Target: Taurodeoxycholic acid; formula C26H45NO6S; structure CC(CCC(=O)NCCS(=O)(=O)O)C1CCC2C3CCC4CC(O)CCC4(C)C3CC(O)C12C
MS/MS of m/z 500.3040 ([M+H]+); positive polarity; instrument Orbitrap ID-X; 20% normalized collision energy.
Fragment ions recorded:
126.0216 (20) C2H8NO3S+ | 135.1164 (6) C10H15+ | 161.1318 (4) C12H17+ | 208.0636 (7) C7H14NO4S+ | 215.1791 (8) C16H23+ | 321.2574 (5) C24H33+ | 339.2684 (20) C24H35O+ | 464.2831 (100) C26H42NO4S+ | 482.2935 (4) C26H44NO5S+
